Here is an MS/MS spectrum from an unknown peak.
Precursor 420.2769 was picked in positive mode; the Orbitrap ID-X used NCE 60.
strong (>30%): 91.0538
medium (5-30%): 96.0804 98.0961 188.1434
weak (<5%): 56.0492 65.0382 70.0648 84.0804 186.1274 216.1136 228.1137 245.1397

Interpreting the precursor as [M+H]+ gives M = 420.2769 - 1.0073, i.e. 419.2696 Da.
Got 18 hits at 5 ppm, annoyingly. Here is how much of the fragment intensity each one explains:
C22H34FN5O2 -0.1 ppm, 100%
C23H38N3O2P -1.3 ppm, 99%
C25H33N5O +2.7 ppm, 100%
Equal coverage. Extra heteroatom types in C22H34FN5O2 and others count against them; C25H33N5O stands (+2.7 ppm, RDBE 12).
My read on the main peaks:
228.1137 C13H14N3O+, loss of C12H20N2
188.1434 C13H18N+, loss of C12H16N4O
98.0961 C6H12N+, loss of C19H22N4O
96.0804 C6H10N+, loss of C19H24N4O
91.0538 C7H7+, loss of C18H27N5O; benzyl/tropylium
For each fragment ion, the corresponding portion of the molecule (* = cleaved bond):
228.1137 *CN1CC(C)CN(c2cccc(C(*)=N)c2)C1=O
188.1434 *CC1CCN(Cc2ccccc2)CC1
91.0538 *Cc1ccccc1
What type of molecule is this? Piperidines / Benzylpiperidines
Solution: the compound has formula C25H33N5O and SMILES CC1CN(CC2CCN(Cc3ccccc3)CC2)C(=O)N(c2cccc(C(=N)N)c2)C1.
Record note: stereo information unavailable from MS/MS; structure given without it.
